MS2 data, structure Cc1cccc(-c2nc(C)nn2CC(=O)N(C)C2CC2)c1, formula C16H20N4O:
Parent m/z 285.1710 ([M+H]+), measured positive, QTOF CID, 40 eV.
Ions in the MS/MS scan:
+++ (>30%)	84.0810 214.0978 118.0658 285.1717
++ (5-30%)	145.0769 174.1034 70.0652 82.0656 186.1030 112.0769 117.0578
+ (<5%)	68.0497
Collision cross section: 172.1
